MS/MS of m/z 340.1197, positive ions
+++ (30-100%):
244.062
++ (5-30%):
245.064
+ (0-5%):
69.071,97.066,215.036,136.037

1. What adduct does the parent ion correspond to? [M+H]+
2. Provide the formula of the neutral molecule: C14H20F3NO3S
3. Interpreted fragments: 244.062 C8H13F3NO2S+; 97.066 C6H9O+; 69.071 C5H9+
4. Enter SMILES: O=C(C1CCCC1)N1CC2C(C(F)(F)F)(CCCS2(=O)=O)C1
5. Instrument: Bruker timsTOF Pro 2
6. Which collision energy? 40 eV
7. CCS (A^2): 168.3
